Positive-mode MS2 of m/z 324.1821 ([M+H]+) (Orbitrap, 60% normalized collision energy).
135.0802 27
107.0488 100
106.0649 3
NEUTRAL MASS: 323.1746
FORMULA: C18H21N5O
FRAGMENTS: 135.0802 C9H11O+; 107.0488 C7H7O+
SMILES: CCOc1ccc(CNc2ccc(CNc3ncn[nH]3)cc2)cc1
NAME: N-{4-[(4-ethoxybenzyl)amino]benzyl}-1H-1,2,4-triazol-5-amine
